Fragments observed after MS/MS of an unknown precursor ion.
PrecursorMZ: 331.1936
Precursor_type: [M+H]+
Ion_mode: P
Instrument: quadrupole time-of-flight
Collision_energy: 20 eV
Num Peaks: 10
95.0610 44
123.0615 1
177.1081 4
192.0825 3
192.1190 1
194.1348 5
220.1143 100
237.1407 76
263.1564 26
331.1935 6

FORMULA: C18H23FN4O
SMILES: Cc1cc(F)ccc1C1CCN(C(=O)NC(C)c2cn[nH]c2)CC1
